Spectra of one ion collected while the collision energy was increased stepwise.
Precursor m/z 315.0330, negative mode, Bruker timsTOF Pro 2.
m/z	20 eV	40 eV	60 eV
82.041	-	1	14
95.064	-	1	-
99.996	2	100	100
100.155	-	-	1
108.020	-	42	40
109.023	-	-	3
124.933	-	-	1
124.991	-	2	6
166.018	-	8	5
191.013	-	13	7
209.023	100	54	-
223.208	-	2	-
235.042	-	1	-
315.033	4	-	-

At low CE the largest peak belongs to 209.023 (C8H6ClN4O-); by high CE, 99.996 (C4H3ClN-) is largest.
{"adduct": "[M-H]-", "formula": "C11H13ClN4O3S", "smiles": "[nH]1cc(Cl)cc1C(=O)Nc1ccn(CCS(C)(=O)=O)n1", "name": "4-chloro-N-[1-(2-methanesulfonylethyl)-1H-pyrazol-3-yl]-1H-pyrrole-2-carboxamide"}
